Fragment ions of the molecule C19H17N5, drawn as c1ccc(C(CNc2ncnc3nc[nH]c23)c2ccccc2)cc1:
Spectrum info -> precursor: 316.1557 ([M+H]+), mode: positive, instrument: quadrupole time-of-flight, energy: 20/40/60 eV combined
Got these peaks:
316.1566 999
181.1020 323
166.0781 434
165.0706 416
136.0624 326
103.0546 420
77.0387 119
CCS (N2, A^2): 174.7
